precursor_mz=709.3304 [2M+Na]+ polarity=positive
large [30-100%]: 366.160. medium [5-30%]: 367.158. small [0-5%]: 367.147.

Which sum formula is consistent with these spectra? C19H22FN3O2. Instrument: Bruker timsTOF Pro 2. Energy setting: 20 eV. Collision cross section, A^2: 271.8.
